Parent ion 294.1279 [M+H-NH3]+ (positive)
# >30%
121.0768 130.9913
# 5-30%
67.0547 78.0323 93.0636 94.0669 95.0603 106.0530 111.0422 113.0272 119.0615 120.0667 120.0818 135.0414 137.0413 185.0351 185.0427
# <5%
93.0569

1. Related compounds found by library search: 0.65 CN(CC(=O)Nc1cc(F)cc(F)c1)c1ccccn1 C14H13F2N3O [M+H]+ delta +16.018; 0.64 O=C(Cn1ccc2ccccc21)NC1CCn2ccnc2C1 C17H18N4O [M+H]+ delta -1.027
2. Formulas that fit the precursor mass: C11H20F6N2O (-2.6 ppm), C14H22N4O2S (+2.7 ppm), C12H24FN2O4P (+4.5 ppm); 29 CHNOPSFCl formulas within 10 ppm
3. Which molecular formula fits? C14H22N4O2S
4. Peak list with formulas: 130.9913 C3H3N2O2S+; 121.0768 C7H9N2+; 119.0615 C7H7N2+; 78.0323 C5H4N+; 67.0547 C5H7+
5. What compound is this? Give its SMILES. NC1CC(NS(=O)(=O)c2cnn(CC3CC3)c2)C12CCC2
6. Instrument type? Bruker timsTOF Pro 2
7. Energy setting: 40 eV
8. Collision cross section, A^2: 166.0
